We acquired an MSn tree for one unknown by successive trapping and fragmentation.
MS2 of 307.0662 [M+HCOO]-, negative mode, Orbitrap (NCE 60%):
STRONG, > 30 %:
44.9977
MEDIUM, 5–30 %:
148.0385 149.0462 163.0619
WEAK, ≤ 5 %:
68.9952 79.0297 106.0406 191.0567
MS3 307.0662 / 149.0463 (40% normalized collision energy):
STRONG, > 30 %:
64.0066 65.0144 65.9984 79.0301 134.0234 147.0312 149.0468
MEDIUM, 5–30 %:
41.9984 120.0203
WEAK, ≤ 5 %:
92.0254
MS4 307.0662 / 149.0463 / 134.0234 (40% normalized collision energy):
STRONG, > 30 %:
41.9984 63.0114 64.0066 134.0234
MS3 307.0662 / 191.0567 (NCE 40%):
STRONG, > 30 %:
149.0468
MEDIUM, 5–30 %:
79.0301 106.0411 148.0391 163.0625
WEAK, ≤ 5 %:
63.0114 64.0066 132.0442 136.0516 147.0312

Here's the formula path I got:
C10H10F3N4O4-, minus C4H5F3O3 gives C6H5N4O-, minus CH3 gives C5H2N4O-
C10H10F3N4O4-, minus C2H3F3O2 gives C8H7N4O2-
formula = C9H9F3N4O2
name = 1-methyl-5-(3,3,3-trifluoro-2-hydroxypropyl)-1H,4H,5H-pyrazolo[3,4-d]pyrimidin-4-one
smiles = Cn1ncc2c(=O)n(CC(O)C(F)(F)F)cnc21
